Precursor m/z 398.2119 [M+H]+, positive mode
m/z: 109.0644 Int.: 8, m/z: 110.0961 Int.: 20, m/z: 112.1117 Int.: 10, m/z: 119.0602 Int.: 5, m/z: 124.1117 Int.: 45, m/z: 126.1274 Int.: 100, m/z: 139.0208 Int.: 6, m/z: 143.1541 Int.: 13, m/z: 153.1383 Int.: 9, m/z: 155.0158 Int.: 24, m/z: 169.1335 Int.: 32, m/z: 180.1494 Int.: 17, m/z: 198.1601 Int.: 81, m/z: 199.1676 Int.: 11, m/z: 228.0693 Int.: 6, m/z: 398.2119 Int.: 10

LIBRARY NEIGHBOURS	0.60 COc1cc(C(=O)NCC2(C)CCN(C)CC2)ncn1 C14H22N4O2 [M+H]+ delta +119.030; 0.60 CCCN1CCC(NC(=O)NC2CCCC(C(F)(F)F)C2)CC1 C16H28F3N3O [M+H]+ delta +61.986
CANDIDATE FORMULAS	C14H26F3N7O3 (-0.8 ppm), C15H30F2N5O3P (-2.0 ppm), C17H25F2N7O2 (+2.1 ppm), C19H31N3O4S (+2.8 ppm), C14H32ClN7O2S (+4.9 ppm); 34 CHNOPSFCl formulas within 5 ppm
FORMULA	C19H31N3O4S
PRECURSOR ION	C19H32N3O4S+
SMILES	Cc1ccc(S(=O)(=O)NC(C(=O)NCC2(C)CCN(C)CC2)C(C)O)cc1
INSTRUMENT	Orbitrap ID-X
COLLISION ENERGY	NCE 45%
